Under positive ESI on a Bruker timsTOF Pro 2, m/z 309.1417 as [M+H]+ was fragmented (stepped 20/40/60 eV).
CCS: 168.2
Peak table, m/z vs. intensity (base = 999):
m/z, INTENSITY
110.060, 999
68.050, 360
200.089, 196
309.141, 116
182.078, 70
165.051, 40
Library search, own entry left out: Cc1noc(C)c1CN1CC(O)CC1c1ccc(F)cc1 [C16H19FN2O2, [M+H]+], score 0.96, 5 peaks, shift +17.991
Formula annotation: C16H18F2N2O2
Annotate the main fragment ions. 200.089 C10H12F2NO+, 110.060 C6H8NO+, 68.050 C4H6N+
What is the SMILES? c1(CN2CC(O)CC2c2ccc(F)c(F)c2)c(C)noc1C
